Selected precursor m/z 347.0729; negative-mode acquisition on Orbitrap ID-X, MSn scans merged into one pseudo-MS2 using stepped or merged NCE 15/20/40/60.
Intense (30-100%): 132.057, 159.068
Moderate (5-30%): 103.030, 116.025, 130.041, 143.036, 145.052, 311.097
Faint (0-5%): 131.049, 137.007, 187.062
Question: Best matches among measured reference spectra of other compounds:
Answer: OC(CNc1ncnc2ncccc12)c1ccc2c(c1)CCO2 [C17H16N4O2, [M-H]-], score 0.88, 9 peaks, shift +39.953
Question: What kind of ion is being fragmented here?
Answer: [M+Cl]-
Question: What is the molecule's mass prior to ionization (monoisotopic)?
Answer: 312.1045
Question: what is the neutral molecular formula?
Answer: C16H16N4OS
Question: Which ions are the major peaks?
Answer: 311.097 C16H15N4OS-; 159.068 C8H7N4-; 132.057 C7H6N3-
Question: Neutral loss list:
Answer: ClH (hydrogen chloride) to 311.097
Question: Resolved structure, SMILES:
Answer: CSc1ccc(C(O)CNc2ncnc3ncccc23)cc1
